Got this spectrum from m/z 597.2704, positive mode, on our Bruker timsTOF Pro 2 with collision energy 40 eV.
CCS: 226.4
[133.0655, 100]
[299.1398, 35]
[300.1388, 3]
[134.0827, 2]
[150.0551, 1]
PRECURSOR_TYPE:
[2M+H]+
Mass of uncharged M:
298.1317
Suggest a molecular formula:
C17H18N2O3
Product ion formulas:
299.1398 C17H19N2O3+, 133.0655 C9H9O+
Structure, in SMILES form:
Cc1cc(=O)c(C(=O)NCc2ccc3c(c2)CCO3)cn1C
